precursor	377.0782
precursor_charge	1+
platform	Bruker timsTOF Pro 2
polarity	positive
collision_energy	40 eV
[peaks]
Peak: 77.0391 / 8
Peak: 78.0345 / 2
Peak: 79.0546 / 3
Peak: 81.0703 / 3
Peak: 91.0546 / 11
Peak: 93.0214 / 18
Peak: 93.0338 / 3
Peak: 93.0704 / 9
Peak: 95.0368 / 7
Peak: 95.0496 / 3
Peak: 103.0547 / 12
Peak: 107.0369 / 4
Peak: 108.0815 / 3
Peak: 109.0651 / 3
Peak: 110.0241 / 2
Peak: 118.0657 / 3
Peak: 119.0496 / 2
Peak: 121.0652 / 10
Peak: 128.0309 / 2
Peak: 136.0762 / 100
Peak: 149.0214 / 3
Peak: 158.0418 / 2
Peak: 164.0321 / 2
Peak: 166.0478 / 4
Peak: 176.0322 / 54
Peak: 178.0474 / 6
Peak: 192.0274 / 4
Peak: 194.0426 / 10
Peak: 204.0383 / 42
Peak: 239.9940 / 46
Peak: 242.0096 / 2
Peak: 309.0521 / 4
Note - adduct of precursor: [M+H]+
What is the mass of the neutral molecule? 376.0705
Identify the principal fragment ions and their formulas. 239.9940 C7H5F3NO3S+; 176.0322 C7H5F3NO+; 136.0762 C8H10NO+
What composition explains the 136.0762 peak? C8H10NO+
Determine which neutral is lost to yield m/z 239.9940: C8H11NO
Determine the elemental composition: C15H15F3N2O4S
How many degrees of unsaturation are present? 8
Record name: 5-{[2-(furan-2-yl)pyrrolidin-1-yl]sulfonyl}-2-(2,2,2-trifluoroethoxy)pyridine
Putative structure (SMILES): O=S(=O)(c1ccc(OCC(F)(F)F)nc1)N1CCCC1c1ccco1
